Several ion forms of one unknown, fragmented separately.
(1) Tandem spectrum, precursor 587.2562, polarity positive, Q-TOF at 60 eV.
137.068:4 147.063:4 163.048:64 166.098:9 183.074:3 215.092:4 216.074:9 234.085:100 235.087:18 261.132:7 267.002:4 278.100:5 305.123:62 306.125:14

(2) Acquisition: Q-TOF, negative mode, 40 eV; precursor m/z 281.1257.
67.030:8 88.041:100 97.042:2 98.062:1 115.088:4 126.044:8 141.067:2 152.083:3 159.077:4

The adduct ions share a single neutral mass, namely 282.1335 from 587.2562 as [2M+Na]+, 282.1330 from 281.1257 as [M-H]-.
Write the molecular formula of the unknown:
C12H18N4O4
Give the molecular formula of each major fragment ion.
from the [M-H]- precursor, 159.077 C6H11N2O3-, 126.044 C5H6N2O2-, 115.088 C5H11N2O-, 88.041 C3H6NO2-, 67.030 C3H3N2-
Compound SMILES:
CC(NC(=O)CN(C)C(=O)C(C)n1cccn1)C(=O)O
